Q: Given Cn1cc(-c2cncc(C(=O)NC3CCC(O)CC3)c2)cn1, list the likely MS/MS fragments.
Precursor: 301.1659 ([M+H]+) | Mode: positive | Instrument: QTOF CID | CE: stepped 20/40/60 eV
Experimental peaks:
117.058:39 118.053:29 119.061:35 133.077:20 144.056:22 158.072:134 160.088:178 186.067:32 188.083:86 203.094:462 301.167:999
